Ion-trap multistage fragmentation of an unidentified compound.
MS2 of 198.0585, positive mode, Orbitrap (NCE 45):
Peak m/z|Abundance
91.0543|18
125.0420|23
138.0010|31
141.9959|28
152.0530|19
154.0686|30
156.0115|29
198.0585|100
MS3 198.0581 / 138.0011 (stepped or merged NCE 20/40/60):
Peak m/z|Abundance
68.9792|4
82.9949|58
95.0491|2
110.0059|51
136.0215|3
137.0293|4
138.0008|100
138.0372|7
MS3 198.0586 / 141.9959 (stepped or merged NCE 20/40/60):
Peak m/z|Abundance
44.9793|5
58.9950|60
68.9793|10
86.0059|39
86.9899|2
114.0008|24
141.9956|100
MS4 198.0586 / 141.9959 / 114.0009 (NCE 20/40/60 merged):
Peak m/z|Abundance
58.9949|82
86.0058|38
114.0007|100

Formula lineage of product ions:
C9H12NO2S+, minus C3H8O gives C6H4NOS+
C9H12NO2S+, minus C4H8 gives C5H4NO2S+, minus CO gives C4H4NOS+
- Adduct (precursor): [M+H]+
- What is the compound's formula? C9H11NO2S
- Canonical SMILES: C1CCC(c2ncsc2C(=O)O)C1
